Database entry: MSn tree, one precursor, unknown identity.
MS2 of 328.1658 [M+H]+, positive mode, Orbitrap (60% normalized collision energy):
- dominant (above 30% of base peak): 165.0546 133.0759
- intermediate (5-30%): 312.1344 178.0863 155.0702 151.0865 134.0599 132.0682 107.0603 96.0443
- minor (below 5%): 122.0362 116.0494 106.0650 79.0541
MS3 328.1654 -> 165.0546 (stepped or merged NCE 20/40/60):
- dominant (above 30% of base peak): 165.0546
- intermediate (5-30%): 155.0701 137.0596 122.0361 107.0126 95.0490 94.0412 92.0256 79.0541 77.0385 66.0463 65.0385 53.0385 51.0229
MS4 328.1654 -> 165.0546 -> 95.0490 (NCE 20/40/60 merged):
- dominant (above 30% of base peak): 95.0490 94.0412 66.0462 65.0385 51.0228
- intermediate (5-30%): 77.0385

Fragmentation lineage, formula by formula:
C18H22N3O3+ -(C9H13N3)-> C9H9O3+ -(C3H2O2)-> C6H7O+
Candidate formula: C18H21N3O3. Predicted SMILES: COc1ccc(C(=O)N(C)C2CN(c3ccccn3)C2)cc1OC.
